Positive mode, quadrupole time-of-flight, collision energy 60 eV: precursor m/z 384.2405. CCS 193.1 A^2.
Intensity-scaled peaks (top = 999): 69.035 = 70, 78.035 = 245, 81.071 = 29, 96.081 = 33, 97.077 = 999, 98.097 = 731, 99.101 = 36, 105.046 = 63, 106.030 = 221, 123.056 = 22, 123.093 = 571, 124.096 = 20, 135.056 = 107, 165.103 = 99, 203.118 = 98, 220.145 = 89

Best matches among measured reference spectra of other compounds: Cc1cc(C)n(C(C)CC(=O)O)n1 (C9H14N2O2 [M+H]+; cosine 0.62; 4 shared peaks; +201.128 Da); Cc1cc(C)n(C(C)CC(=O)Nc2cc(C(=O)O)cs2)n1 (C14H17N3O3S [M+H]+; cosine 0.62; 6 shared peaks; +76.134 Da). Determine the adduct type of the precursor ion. [M+H]+. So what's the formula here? C21H29N5O2. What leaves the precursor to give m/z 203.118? C9H15N3O. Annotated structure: N(CC1CCN(C(=O)CC(C)n2nc(C)cc2C)CC1)C(=O)c1ccccn1.
